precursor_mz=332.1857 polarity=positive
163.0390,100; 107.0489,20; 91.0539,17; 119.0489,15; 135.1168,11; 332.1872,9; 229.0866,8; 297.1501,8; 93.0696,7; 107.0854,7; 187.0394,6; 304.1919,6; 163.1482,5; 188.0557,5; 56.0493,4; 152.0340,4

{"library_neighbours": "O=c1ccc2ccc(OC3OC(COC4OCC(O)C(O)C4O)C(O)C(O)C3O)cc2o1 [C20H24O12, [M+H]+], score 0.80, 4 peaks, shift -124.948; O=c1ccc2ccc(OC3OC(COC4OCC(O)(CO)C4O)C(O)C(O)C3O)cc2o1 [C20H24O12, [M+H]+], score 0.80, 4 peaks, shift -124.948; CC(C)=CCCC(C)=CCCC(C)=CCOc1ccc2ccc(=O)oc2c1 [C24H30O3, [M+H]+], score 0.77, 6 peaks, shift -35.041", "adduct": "[M+NH4]+", "candidate_formulas": "C19H22O4 (+0.2 ppm), C11H26N2O6S (+2.3 ppm), C13H28Cl2N2O2 (-2.9 ppm), C20H18N4 (-4.0 ppm); 18 CHNOPSFCl formulas within 5 ppm", "formula": "C19H22O4", "fragments": "229.0866 C14H13O3+; 163.0390 C9H7O3+; 135.1168 C10H15+; 119.0489 C8H7O+; 107.0854 C8H11+; 93.0696 C7H9+", "class": "Lipids and lipid-like molecules > Prenol lipids > Terpene lactones", "np_class": "Shikimates and Phenylpropanoids > Coumarins", "name": "Anisocoumarin h", "smiles": "CC(C)=CC(O)CC(C)=CCOc1ccc2ccc(=O)oc2c1", "instrument": "Orbitrap ID-X", "collision_energy": "merged NCE 20/30/60"}
